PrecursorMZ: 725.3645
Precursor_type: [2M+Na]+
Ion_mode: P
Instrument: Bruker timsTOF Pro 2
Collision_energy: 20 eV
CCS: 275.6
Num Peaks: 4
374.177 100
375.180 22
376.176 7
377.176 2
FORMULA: C19H29NO3S
PRECURSOR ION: C38H58N2NaO6S2+
FRAGMENTS: 374.177 C19H29NNaO3S+
